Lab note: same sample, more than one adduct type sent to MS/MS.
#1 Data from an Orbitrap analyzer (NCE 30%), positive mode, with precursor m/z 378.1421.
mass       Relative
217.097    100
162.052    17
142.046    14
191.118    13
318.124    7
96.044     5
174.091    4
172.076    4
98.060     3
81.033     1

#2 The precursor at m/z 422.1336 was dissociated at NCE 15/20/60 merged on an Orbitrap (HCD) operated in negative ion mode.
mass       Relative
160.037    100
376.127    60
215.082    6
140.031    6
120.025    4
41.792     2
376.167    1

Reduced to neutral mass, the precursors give 377.1348 from 378.1421 as [M+H]+, 377.1354 from 422.1336 as [M+HCOO]-.
FORMULA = C19H18F3N3O2
FRAGMENTS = from the [M+HCOO]- precursor, 376.127 C19H17F3N3O2-; 215.082 C12H11N2O2-; 160.037 C7H5F3N-; 140.031 C7H4F2N-; 120.025 C7H3FN-
SMILES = O=C(NCC1CC(=O)N(c2ccccc2)C1)Nc1ccccc1C(F)(F)F
